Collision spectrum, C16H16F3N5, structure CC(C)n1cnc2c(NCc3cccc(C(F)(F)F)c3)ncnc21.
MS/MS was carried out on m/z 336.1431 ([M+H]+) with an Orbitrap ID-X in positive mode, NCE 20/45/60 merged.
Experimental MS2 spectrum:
```
MZ:159.0416, ab:1000, ion:C8H6F3+
MZ:336.1429, ab:512, ion:C16H17F3N5+
MZ:294.0965, ab:186, ion:C13H11F3N5+
MZ:109.0446, ab:46, ion:C7H6F+
MZ:274.0905, ab:45, ion:C13H10F2N5+
```
